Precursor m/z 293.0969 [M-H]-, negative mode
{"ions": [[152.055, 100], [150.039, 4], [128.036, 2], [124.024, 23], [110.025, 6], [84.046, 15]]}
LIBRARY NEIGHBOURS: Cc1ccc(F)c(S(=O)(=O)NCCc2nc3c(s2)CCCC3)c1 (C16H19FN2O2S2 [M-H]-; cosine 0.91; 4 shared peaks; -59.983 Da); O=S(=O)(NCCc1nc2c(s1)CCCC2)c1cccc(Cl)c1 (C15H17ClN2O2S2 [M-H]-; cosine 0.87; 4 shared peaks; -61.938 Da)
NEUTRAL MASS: 294.1038
FORMULA: C14H18N2O3S
SMILES: O=C(O)C1CC1C(=O)NCCc1nc2c(s1)CCCC2
INSTRUMENT: Bruker timsTOF Pro 2
COLLISION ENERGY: 40 eV
CCS: 166.8
